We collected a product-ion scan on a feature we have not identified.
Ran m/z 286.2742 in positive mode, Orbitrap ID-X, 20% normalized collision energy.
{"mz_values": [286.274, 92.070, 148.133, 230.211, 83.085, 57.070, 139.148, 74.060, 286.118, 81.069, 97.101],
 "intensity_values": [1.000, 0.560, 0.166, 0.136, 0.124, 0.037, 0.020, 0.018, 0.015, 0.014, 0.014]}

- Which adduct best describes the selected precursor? [M+H]+
- What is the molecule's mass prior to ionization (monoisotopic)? 285.2668
- Assign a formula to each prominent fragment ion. 230.211 C13H28NO2+; 148.133 C7H18NO2+; 92.070 C3H10NO2+; 83.085 C6H11+; 57.070 C4H9+
- Assign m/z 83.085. C6H11+
- Identify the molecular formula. C17H35NO2
- Rings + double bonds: 1
- Compound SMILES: CC1CCC(C(C)C)C(OCC(O)CNC(C)(C)C)C1
